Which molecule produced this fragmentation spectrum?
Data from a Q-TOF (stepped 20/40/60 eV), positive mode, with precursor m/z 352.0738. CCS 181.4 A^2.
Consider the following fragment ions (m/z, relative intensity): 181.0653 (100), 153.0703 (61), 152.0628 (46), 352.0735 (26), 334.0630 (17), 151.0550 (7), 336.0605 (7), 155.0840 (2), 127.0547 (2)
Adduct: [M+H]+
Formula: C20H14ClNO3
Smiles: c1(Cl)ccc(NC(=O)c2ccccc2-c2ccccc2)cc1C(=O)O
